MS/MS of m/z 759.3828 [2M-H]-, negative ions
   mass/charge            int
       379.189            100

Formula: C20H24N6O2
Precursor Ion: C40H47N12O4-
Fragments: 379.189 C20H23N6O2-
Instrument: Bruker timsTOF Pro 2
Collision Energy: 20 eV
Ccs: 273.0
